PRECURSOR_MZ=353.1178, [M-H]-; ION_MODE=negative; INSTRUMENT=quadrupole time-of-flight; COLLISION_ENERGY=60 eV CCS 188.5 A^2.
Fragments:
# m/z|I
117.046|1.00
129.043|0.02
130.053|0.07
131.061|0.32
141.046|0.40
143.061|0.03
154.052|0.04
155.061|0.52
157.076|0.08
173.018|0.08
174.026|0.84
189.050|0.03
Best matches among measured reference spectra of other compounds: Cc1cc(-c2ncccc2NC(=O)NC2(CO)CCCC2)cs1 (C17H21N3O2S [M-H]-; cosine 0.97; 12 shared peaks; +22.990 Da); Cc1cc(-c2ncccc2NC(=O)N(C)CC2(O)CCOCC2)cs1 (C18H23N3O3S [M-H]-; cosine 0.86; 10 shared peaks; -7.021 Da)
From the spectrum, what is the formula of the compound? C17H18N6OS
Identify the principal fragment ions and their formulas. 189.050 C10H9N2S-, 174.026 C9H6N2S-, 173.018 C9H5N2S-
SMILES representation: Cc1cc(-c2ncccc2NC(=O)NC2CCc3ncnn3C2)cs1
